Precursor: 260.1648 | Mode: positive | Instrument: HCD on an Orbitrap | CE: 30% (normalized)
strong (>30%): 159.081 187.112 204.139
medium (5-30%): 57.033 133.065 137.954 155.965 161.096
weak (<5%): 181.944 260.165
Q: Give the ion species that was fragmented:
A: [M+H]+
Q: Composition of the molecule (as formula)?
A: C16H21NO2
Q: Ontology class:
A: Benzenoids / Indanes
Q: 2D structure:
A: c12c(ccc3c1C(CCNC(=O)CC)CC3)OCC2
Q: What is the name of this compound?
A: Ramelteon
